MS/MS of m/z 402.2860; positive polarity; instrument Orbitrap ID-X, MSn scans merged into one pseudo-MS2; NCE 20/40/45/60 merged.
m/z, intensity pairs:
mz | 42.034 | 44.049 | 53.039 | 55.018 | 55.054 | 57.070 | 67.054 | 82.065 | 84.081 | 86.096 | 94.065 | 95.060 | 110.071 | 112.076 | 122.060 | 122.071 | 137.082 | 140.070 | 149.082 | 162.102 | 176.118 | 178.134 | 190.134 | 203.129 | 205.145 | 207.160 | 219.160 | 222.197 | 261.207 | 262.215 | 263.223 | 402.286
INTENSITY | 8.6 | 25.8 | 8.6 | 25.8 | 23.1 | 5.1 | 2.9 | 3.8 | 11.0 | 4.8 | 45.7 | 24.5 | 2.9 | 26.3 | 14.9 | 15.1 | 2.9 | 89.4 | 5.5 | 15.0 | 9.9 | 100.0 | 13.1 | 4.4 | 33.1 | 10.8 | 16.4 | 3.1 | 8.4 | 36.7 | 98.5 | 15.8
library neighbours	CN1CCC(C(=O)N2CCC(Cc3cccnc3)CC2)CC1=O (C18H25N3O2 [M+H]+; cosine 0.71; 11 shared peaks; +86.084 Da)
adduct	[M+H]+
formula	C22H35N5O2
smiles	Cc1cc(CN(CC(C)C)C(=O)C2CCN(C)C(=O)C2)nc(N2CCCCC2)n1
